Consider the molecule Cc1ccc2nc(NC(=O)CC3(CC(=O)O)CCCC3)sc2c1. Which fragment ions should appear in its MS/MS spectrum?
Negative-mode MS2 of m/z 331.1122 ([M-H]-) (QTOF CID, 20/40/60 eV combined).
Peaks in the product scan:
Mz = np.array([331.1131,167.0713,163.0336,136.0228,123.0816])
ab = np.array([15.8,3.6,100.0,6.4,9.7])
ann = ["C17H19N2O3S-","C9H11O3-","C8H7N2S-","C7H6NS-","C8H11O-"]
